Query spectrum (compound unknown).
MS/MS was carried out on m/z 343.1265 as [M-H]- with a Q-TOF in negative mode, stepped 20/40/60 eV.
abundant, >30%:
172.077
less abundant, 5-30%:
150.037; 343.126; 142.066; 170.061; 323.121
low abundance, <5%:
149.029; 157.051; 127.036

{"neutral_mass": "344.1336", "precursor_ion": "C19H17F2N2O2-", "formula": "C19H18F2N2O2", "name": "2-(2,6-difluorophenyl)-N-[1-(2-oxo-1,2,3,4-tetrahydroquinolin-6-yl)ethyl]acetamide", "smiles": "CC(NC(=O)Cc1c(F)cccc1F)c1ccc2c(c1)CCC(=O)N2"}
